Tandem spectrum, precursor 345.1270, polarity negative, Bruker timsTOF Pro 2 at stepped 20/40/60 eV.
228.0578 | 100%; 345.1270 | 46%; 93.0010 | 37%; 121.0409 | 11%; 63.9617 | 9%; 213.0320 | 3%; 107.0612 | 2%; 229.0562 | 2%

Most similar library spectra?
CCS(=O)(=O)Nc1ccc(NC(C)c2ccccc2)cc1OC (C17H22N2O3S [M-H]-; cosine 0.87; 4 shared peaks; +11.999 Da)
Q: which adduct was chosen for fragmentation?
[M-H]-
Monoisotopic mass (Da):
346.1351
Candidate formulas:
C18H22N2O3S (-2.4 ppm), C13H25F2O6P (-4.1 ppm), C14H18N8OS (+5.3 ppm), C16H27O4PS (-7.2 ppm), C10H27ClN6OS2 (-9.7 ppm); 81 CHNOPSFCl formulas within 10 ppm
From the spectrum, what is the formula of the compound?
C18H22N2O3S
Ion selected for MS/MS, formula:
C18H21N2O3S-
Tentative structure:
CCS(=O)(=O)Nc1ccc(NC2CCc3ccccc32)cc1OC
